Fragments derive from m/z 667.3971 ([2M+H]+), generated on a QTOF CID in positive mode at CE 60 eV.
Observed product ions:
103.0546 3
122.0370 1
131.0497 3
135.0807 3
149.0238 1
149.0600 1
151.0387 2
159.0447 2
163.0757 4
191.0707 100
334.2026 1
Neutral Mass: 333.1940
Formula: C19H27NO4
Smiles: C=CCOc1ccc(C(=O)N2CCCC(COC)CC2)cc1OC
